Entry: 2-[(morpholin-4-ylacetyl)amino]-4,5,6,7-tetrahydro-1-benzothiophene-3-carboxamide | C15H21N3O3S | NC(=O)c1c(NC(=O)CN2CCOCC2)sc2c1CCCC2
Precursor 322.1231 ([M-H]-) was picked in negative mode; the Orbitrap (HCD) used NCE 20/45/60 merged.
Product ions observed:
mz,I,assignment
41.9980,4.3,CNO-
125.0422,5.8,
143.0817,3.9,C6H11N2O2-
150.0009,5.9,C7H4NOS-
152.0530,38.6,C8H10NS-
161.0711,10.2,
178.0322,30.2,C9H8NOS-
195.0589,6.7,C9H11N2OS-
322.1230,100.0,
